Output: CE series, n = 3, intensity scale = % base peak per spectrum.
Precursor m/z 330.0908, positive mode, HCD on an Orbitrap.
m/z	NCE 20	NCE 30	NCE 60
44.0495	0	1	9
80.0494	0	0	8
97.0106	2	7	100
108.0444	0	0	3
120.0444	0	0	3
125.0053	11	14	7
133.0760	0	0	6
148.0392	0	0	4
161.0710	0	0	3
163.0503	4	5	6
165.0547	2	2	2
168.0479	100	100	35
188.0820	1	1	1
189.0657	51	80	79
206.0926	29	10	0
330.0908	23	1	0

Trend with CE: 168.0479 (C8H10NOS+) dominant early, 97.0106 (C5H5S+) dominant late.
Give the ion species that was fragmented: [M+H]+. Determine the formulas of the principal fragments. 206.0926 C10H12N3O2+; 189.0657 C10H9N2O2+; 168.0479 C8H10NOS+; 125.0053 C6H5OS+; 97.0106 C5H5S+. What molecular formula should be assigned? C16H15N3O3S. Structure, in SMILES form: O=C(Cc1cccs1)NCCn1nc(-c2ccco2)ccc1=O.
